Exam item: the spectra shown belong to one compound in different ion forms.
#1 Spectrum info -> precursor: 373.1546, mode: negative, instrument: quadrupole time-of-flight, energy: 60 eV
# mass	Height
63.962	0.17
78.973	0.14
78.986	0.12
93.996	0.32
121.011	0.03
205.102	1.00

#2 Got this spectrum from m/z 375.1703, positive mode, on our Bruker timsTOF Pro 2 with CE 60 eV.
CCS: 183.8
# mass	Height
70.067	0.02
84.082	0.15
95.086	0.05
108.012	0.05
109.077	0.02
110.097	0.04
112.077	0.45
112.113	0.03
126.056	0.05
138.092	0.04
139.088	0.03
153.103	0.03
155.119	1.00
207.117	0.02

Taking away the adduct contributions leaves 374.1619 from 373.1546 as [M-H]-, 374.1630 from 375.1703 as [M+H]+.
1. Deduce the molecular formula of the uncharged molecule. C15H26N4O5S
2. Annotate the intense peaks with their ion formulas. from the [M-H]- precursor, 205.102 C8H17N2O2S-, 93.996 CH4NO2S-, 78.986 CH3O2S-, 78.973 HNO2S-, 63.962 O2S-
3. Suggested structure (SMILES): C(CNS(C)(=O)=O)C1CCCCN1C(=O)NCCN1C(=O)CCC1=O
4. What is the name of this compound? N-[2-(2,5-dioxopyrrolidin-1-yl)ethyl]-2-(2-methanesulfonamidoethyl)piperidine-1-carboxamide
